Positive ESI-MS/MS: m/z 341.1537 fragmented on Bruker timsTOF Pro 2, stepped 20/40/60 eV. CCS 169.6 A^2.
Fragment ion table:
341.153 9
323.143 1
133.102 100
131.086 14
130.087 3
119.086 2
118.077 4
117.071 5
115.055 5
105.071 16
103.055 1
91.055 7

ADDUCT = [M+H]+
PRECURSOR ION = C16H25N2O4S+
FORMULA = C16H24N2O4S
GROUPS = carboxylic acid; sulfonamide; benzene ring; piperidine
SMILES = Cc1cccc(C)c1CCNS(=O)(=O)N1CCC(C(=O)O)CC1
